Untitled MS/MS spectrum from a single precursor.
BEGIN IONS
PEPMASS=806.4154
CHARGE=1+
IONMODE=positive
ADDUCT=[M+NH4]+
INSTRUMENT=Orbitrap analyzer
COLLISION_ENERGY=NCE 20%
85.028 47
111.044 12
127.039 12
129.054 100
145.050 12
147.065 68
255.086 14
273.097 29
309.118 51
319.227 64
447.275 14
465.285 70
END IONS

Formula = C38H60O17
Rdbe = 9
Class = Lipids and lipid-like molecules > Prenol lipids
Name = Dulcoside A
Smiles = C1(CO)OC(OC(=O)C2(C)CCCC3(C)C4CCC5(OC6OC(CO)C(O)C(O)C6OC6OC(C)C(O)C(O)C6O)CC4(CCC23)CC5=C)C(O)C(O)C1O
Main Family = Asteraceae
